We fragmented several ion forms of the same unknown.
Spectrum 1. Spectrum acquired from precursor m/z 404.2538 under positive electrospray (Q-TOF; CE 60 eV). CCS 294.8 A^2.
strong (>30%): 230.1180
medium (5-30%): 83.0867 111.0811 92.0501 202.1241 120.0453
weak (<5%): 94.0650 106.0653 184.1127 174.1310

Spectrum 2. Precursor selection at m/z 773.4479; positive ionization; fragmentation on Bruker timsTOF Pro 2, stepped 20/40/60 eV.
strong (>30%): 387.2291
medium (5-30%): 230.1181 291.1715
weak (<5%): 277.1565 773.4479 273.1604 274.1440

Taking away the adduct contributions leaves 386.2200 from 404.2538 as [M+NH4]+; 386.2203 from 773.4479 as [2M+H]+.
{"formula": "C22H30N2O4", "fragments": "from the [2M+H]+ precursor, 387.2291 C22H31N2O4+; 291.1715 C16H23N2O3+; 230.1181 C14H16NO2+", "smiles": "O=C(Nc1cccc(C(=O)N2CCOC3(CCOCC3)C2)c1)C1CCCCC1"}
